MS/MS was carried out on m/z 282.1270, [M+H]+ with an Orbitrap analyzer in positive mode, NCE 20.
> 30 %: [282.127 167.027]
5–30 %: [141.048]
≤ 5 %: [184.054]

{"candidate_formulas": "C13H19N3O2S (-0.3 ppm), C13H16F5N (-2.0 ppm), C10H20FN3O3S (-4.3 ppm); 9 CHNOPSFCl formulas within 5 ppm", "formula": "C13H19N3O2S", "fragments": "167.027 C7H7N2OS+, 141.048 C6H9N2S+", "smiles": "CC(NC(=O)c1cnc(NC2CC2)s1)C1CCOC1"}
